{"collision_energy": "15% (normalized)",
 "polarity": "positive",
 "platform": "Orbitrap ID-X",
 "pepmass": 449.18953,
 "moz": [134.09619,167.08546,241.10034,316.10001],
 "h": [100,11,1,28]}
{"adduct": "[M+H]+", "formula": "C26H28N2O3S", "groups": "amide, sulfonamide, benzene ring", "smiles": "C(C(=O)NCCS(=O)(=O)N1CCc2ccccc2C1)C(c1ccccc1)c1ccccc1"}
